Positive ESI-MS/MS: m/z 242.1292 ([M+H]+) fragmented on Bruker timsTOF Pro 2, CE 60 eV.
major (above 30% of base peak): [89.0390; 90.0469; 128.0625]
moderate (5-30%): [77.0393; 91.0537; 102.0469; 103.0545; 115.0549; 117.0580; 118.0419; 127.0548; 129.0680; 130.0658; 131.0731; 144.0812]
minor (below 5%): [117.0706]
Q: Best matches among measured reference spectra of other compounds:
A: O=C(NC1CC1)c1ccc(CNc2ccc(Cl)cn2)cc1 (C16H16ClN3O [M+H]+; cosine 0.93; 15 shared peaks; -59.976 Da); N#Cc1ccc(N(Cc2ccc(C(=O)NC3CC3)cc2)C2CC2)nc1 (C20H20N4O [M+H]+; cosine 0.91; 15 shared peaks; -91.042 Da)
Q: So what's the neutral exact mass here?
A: 241.1215
Q: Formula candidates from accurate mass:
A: C14H15N3O (+1.7 ppm), C13H20ClNO (-5.9 ppm), C9H15F4N3 (+7.1 ppm), C8H17F2N3O3 (-7.8 ppm), C7H12FN9 (+8.1 ppm); 10 CHNOPSFCl formulas within 10 ppm
Q: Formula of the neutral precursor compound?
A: C14H15N3O
Q: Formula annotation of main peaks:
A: 130.0658 C9H8N+; 103.0545 C8H7+; 90.0469 C7H6+; 89.0390 C7H5+; 77.0393 C6H5+
Q: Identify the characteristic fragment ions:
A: 77.0393 = phenyl
Q: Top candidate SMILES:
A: O=C(NC1CC1)c1ccc(Cn2cccn2)cc1
